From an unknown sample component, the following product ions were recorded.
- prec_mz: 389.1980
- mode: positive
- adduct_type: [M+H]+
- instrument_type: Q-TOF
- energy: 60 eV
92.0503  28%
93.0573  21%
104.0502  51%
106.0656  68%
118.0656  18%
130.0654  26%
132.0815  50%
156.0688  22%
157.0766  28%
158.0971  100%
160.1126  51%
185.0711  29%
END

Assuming [M+H]+, what neutral mass results? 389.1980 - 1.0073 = 388.1907 Da.
Mass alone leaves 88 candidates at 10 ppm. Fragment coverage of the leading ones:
C16H24N10S +0.3 ppm, 100%
C20H25FN4O3 -0.9 ppm, 100%
C23H24N4O2 +2.1 ppm, 100%
C21H29N2O3P -2.2 ppm, 100%
C18H25ClN8 +4.3 ppm, 100%
No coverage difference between C23H24N4O2 and C16H24N10S was observed; formula = C23H24N4O2 (+2.1 ppm, RDBE 14).
Explaining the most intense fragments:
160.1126 C11H14N+, loss of C12H11N3O2
158.0971 C11H12N+, loss of C12H13N3O2
132.0815 C9H10N+, loss of C14H15N3O2
106.0656 C7H8N+, loss of C16H17N3O2
104.0502 C7H6N+, loss of C16H19N3O2
Substructures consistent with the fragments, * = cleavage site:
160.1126 *C1CCN(c2ccccc2)CC1
158.0971 *C1CCN(c2ccccc2)CC1
Solution: N-(1-phenylpiperidin-4-yl)-3-[(pyridin-4-yl)methoxy]pyridine-2-carboxamide (C23H24N4O2), SMILES O=C(NC1CCN(c2ccccc2)CC1)c1ncccc1OCc1ccncc1.
